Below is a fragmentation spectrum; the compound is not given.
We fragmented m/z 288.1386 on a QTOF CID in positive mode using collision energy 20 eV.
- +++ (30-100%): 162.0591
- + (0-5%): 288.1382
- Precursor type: [M+H]+
- Neutral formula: C12H21N3O3S
- Which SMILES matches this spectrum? CN(Cc1nc(C(C)(C)C)no1)C1CCS(=O)(=O)C1
